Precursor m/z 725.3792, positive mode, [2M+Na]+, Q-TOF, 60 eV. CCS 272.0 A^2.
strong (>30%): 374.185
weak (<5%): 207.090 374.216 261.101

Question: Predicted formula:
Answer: C21H25N3O2
Question: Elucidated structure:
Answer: O=C(CCNC(=O)C1CCCC1)NC(c1ccccc1)c1ccccn1
